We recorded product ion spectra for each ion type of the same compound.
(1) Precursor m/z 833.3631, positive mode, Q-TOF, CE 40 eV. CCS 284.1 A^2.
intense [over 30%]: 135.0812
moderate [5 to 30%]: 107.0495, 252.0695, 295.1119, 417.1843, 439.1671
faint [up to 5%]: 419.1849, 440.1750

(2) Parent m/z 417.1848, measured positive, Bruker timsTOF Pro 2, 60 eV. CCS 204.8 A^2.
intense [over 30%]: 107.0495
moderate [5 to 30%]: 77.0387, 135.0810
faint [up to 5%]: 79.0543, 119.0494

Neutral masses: 416.1779 from 833.3631 as [2M+H]+, 416.1775 from 417.1848 as [M+H]+.
What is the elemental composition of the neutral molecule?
C22H28N2O4S
Peak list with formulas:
from the [M+H]+ precursor, 135.0810 C9H11O+; 107.0495 C7H7O+; 77.0387 C6H5+
In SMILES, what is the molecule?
CCOc1ccc(CN(C)C(=O)c2cc(S(=O)(=O)N3CCCC3)ccc2C)cc1
